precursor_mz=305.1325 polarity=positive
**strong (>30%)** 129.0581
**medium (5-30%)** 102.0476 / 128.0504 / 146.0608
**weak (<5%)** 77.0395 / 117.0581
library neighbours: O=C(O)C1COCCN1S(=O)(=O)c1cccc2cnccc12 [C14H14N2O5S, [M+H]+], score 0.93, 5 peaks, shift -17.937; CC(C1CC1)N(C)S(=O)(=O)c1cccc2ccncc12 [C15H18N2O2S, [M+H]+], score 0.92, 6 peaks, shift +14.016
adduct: [M+H]+
formula: C16H20N2O2S
precursor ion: C16H21N2O2S+
fragments: 129.0581 C9H7N+, 128.0504 C9H6N+
diagnostic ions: 77.0395 = phenyl
smiles: c12cccnc1cccc2S(=O)(=O)N(CC)C1CCCC1
instrument: Bruker timsTOF Pro 2
collision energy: 60 eV
ccs: 171.9
